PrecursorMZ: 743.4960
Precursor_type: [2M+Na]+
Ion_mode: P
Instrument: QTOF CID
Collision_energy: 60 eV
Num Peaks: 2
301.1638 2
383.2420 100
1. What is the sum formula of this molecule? C20H32N4O2
2. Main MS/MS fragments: 383.2420 C20H32N4NaO2+
3. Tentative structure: C1CCCC(n2ccc(C(=O)N(CC)CC(=O)N3CCCCCC3)n2)C1
4. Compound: N-[2-(azepan-1-yl)-2-oxoethyl]-1-cyclohexyl-N-ethyl-1H-pyrazole-3-carboxamide
